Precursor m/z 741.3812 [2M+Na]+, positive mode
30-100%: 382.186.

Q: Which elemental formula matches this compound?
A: C18H25N5O3
Q: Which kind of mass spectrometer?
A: Bruker timsTOF Pro 2
Q: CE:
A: 40 eV
Q: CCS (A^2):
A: 271.5
